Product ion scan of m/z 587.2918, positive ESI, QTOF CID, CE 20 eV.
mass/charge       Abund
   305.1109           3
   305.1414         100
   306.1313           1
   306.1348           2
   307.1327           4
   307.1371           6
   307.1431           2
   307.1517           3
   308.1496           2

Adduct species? [2M+Na]+
Neutral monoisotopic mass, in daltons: 282.1514
Which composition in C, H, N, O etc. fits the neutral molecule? C13H22N4OS
